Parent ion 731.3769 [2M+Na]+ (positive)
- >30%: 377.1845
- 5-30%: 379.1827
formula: C21H26N2O3
instrument: Bruker timsTOF Pro 2
collision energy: 20 eV
ccs: 274.4
